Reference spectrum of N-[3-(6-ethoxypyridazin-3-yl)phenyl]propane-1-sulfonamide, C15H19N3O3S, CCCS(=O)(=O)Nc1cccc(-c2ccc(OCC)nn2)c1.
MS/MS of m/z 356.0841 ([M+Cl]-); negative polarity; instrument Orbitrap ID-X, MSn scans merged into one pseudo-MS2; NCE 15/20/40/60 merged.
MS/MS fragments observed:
**tall [>30%]** 213.0897,320.1059 [C15H18N3O3S-]
**medium [5-30%]** 185.0584,186.0663,214.0976 [C12H12N3O-],292.0748
**short [<5%]** 184.0507,222.0583
